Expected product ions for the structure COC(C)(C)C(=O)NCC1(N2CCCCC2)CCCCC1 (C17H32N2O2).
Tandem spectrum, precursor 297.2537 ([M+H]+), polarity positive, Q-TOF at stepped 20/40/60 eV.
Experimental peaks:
intense: 86.096 [C5H12N+] 212.165 [C12H22NO2+] 297.254 [C17H33N2O2+]. moderate: 67.054 [C5H7+] 73.065 [C4H9O+] 95.086 [C7H11+] 112.112 [C7H14N+] 118.087 [C5H12NO2+] 152.144 [C10H18N+] 180.139 [C11H18NO+]. faint: 86.060 [C4H8NO+] 93.070 [C7H9+] 110.097 [C7H12N+].
Collision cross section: 171.9
